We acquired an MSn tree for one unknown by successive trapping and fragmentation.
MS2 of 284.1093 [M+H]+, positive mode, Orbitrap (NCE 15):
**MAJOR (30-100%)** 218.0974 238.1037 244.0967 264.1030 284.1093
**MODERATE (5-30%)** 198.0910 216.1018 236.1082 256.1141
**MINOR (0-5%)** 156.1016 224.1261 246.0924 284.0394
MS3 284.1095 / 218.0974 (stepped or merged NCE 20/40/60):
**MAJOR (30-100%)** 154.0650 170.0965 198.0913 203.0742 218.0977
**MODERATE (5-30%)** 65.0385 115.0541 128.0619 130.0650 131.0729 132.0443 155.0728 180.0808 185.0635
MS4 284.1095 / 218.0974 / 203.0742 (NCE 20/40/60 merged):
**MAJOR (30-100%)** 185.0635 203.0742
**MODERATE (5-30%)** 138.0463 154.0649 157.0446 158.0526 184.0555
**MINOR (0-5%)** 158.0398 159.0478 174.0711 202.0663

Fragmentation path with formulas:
C14H16F2NO3+, minus CH3FO2 gives C13H13FNO+, minus CH3 gives C12H10FNO+
1. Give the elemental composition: C14H15F2NO3
2. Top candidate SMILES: O=C(O)Cc1cccc(NC(=O)C2(C(C)(F)F)CC2)c1
